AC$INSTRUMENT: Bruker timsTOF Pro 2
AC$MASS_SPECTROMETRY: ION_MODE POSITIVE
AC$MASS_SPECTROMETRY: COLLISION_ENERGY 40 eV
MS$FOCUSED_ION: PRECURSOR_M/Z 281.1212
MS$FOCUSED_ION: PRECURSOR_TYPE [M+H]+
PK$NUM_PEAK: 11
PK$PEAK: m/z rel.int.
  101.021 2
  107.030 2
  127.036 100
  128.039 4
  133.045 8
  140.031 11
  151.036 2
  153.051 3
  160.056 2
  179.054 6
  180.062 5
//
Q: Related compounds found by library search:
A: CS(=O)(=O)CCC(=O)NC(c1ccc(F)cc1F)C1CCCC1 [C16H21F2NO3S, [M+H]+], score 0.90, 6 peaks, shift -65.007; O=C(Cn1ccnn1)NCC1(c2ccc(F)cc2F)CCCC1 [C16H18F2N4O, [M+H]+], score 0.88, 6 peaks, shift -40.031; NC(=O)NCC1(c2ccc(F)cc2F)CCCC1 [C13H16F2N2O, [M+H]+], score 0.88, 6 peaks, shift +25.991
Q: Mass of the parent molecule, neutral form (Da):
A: 280.1136
Q: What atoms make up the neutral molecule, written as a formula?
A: C13H14F2N4O
Q: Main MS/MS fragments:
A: 127.036 C7H5F2+
Q: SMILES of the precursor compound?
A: CC(=O)N(C)Cc1cn(Cc2ccc(F)cc2F)nn1
Q: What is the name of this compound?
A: N-({1-[(2,4-difluorophenyl)methyl]-1H-1,2,3-triazol-4-yl}methyl)-N-methylacetamide
